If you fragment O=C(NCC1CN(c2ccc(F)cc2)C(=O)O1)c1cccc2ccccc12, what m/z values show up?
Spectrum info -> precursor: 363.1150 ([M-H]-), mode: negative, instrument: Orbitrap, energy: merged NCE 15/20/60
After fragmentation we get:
strong (>30%): 110.0405 [C6H5FN-] 319.1252 [C20H16FN2O-]
medium (5-30%): 170.0605 [C11H8NO-]
